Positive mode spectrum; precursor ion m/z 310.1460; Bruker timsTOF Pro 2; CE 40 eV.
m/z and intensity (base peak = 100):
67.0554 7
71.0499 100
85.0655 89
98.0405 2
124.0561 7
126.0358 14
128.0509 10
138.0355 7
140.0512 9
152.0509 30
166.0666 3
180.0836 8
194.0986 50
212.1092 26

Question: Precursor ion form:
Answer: [M+H]+
Question: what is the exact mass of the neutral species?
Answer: 309.1376
Question: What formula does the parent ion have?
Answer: C16H21FNO4+
Question: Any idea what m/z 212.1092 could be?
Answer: C11H15FNO2+
Question: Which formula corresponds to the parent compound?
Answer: C16H20FNO4
Question: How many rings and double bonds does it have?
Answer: 7
Question: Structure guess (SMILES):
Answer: O=C(Nc1cc(F)ccc1OCC1CCCO1)C1CCCO1
